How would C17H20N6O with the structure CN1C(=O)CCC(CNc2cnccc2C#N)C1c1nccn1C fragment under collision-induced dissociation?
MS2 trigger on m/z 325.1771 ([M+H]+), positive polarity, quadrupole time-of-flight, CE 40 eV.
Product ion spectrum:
strong (>30%): 112.0761 [C6H10NO+] 121.0764 [C7H9N2+] 132.0560 [C7H6N3+] 135.0920 [C8H11N2+] 163.0872 [C9H11N2O+]
medium (5-30%): 83.0607 [C4H7N2+] 95.0611 [C5H7N2+] 133.0764 [C8H9N2+] 147.0920 [C9H11N2+] 175.0871 [C10H11N2O+] 176.1186 [C10H14N3+] 194.1292 [C10H16N3O+]
weak (<5%): 94.0655 [C6H8N+] 124.0769 [C7H10NO+] 206.1294 [C11H16N3O+]
Ion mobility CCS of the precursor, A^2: 175.5
